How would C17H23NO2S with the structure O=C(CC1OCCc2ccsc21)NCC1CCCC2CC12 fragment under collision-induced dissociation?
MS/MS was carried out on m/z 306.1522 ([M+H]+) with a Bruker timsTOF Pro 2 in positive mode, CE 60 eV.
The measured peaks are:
```text
67.055: 21 "C5H7+",
77.039: 40 "C6H5+",
79.054: 16 "C6H7+",
81.070: 12 "C6H9+",
85.011: 7 "C4H5S+",
91.055: 22 "C7H7+",
97.011: 59 "C5H5S+",
103.055: 11,
104.062: 6,
109.102: 8 "C8H13+",
111.027: 81 "C6H7S+",
121.011: 10 "C7H5S+",
122.018: 6 "C7H6S+",
135.026: 7 "C8H7S+",
137.043: 6 "C8H9S+",
139.022: 100 "C7H7OS+"
```
CCS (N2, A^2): 171.3
